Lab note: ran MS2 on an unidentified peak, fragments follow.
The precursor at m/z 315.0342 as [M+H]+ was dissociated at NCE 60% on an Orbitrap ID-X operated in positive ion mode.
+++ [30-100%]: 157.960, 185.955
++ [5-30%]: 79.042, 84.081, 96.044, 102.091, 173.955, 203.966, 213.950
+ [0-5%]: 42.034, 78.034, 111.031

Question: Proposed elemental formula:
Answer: C12H15BrN2O3
Question: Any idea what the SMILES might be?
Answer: CCC1(O)CN(C(=O)Cn2cc(Br)ccc2=O)C1
Question: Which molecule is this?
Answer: 5-bromo-1-[2-(3-ethyl-3-hydroxyazetidin-1-yl)-2-oxoethyl]-1,2-dihydropyridin-2-one
